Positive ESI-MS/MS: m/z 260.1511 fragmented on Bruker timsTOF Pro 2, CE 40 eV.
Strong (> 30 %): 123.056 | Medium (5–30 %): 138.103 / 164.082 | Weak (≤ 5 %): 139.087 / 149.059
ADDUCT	[M+H]+
NEUTRAL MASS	259.1433
PRECURSOR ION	C13H18N5O+
FRAGMENTS	164.082 C8H10N3O+, 138.103 C7H12N3+, 123.056 C6H7N2O+
FORMULA	C13H17N5O
RDBE	8
GROUPS	amide; pyrazole; pyrimidine
SMILES	Cc1c(C(=O)Nc2cnc(C(C)C)nc2)cnn1C
